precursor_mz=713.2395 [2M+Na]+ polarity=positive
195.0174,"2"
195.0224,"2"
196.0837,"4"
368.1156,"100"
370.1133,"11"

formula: C16H19N5O2S
smiles: CCc1ccccc1-n1cnnc1SCC(=O)NC1CNC(=O)C1
instrument: Bruker timsTOF Pro 2
collision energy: 20/40/60 eV combined
ccs: 260.1
